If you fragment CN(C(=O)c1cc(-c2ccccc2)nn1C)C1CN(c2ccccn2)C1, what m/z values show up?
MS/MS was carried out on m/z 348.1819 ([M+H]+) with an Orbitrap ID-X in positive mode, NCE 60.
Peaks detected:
78.034 5 C5H4N+
96.044 18 C5H6NO+
106.065 5 C7H8N+
107.060 16 C6H7N2+
116.049 18 C8H6N+
132.068 7 C8H8N2+
133.076 100 C8H9N2+
134.060 8
151.087 6
183.079 6 C11H9N3+
185.071 33 C11H9N2O+
198.103 14 C12H12N3+
